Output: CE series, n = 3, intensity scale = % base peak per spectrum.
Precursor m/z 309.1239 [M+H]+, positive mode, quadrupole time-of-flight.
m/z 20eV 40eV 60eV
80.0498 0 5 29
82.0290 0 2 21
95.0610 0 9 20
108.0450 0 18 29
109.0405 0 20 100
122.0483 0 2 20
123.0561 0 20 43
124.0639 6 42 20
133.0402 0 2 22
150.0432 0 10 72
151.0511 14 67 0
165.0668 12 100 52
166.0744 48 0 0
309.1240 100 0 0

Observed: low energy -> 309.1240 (C18H17N2O3+) base peak; high energy -> 109.0405 (C5H5N2O+) base peak.
Main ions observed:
166.0744 C8H10N2O2+; 165.0668 C8H9N2O2+; 151.0511 C7H7N2O2+; 150.0432 C7H6N2O2+; 133.0402 C7H5N2O+; 124.0639 C6H8N2O+; 123.0561 C6H7N2O+; 122.0483 C6H6N2O+
Which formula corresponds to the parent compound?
C18H16N2O3
Annotation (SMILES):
O(C)c1ccc(NC(=O)COc2cccc3ccccc23)cn1
